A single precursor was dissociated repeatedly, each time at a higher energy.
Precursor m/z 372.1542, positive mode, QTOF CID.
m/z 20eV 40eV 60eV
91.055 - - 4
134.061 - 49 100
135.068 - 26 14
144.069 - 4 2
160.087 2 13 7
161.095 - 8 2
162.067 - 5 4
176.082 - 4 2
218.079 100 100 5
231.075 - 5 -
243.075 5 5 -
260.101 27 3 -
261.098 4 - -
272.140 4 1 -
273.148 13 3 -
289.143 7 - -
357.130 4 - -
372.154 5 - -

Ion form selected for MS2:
[M+H]+
Empirical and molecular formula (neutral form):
C17H20F3N3O3
Structure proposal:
Cc1ccc(NCc2noc(C3CCOCC3)n2)c(OCC(F)(F)F)c1
